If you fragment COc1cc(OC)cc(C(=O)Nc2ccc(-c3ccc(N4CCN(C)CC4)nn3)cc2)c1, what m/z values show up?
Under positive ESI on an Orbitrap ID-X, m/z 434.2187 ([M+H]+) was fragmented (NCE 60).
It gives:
mz,intensity
56.0495,21
70.0651,24
84.0807,22
97.0760,58
150.1026,61
155.0702,22
165.0546,100
319.1194,57
345.1345,21
361.1293,26
362.1366,35
377.1604,58
